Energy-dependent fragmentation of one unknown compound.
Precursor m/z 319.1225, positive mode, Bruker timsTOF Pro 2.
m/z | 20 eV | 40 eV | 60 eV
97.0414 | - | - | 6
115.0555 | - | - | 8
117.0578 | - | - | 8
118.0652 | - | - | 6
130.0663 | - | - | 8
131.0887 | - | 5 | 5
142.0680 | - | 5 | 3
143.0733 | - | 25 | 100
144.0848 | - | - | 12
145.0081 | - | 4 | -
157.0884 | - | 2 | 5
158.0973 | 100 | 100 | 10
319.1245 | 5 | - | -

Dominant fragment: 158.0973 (C11H12N+) at low energy, 143.0733 (C10H9N+) at high energy.
adduct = [M+H]+
fragments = 158.0973 C11H12N+, 143.0733 C10H9N+
formula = C15H18N4O2S
smiles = Cc1cccc2[nH]cc(CCNS(=O)(=O)c3cnn(C)c3)c12
